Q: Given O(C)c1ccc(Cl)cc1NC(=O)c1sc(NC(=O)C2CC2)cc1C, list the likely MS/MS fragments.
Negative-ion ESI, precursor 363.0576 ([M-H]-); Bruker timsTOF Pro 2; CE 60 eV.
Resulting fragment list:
Big peaks [> 30 %]	111.0151 [C5H5NS-] 132.0089 [C7H2NO2-] 140.9990 167.9861 [C7H3ClNO2-]
Mid-size peaks [5–30 %]	180.0491 [C9H10NOS-]
Small peaks [≤ 5 %]	110.0065 [C5H4NS-]
Collision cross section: 190.3
